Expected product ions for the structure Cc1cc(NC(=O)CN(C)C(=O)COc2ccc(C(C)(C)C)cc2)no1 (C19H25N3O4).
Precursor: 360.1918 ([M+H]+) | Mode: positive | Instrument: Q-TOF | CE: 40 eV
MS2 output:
- Big peaks [30-100%]: 163.112 [C11H15O+]; 178.087 [C10H12NO2+]
- Mid-size peaks [5-30%]: 107.049 [C7H7O+]; 112.040 [C5H6NO2+]; 133.101 [C10H13+]; 150.092 [C9H12NO+]
- Small peaks [0-5%]: 91.055 [C7H7+]; 105.071 [C8H9+]; 111.056 [C5H7N2O+]; 113.047 [C5H7NO2+]; 121.064; 161.107
CCS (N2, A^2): 185.2
